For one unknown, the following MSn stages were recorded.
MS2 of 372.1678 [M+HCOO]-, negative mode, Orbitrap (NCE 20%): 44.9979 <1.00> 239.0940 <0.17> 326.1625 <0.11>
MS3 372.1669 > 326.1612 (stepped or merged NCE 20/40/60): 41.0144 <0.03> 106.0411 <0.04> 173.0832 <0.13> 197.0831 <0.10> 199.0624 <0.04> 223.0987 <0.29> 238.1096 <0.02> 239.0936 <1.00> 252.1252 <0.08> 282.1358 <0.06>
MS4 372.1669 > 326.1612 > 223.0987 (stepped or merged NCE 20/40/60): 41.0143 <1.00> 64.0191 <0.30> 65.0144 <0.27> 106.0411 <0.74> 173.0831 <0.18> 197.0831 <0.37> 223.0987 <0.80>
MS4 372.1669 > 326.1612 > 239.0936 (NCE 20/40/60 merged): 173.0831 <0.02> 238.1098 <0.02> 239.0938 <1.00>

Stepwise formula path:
C18H22N5O4- -(CH2O2)-> C17H20N5O2- -(C4H9NO2)-> C13H11N4-
{"formula": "C17H21N5O2", "smiles": "Cc1cccc(-c2nc3nc(C)cc(N(CCO)CCO)n3n2)c1", "name": "2-[(2-HYDROXYETHYL)[5-METHYL-2-(3-METHYLPHENYL)-[1,2,4]TRIAZOLO[1,5-A]PYRIMIDIN-7-YL]AMINO]ETHAN-1-OL"}
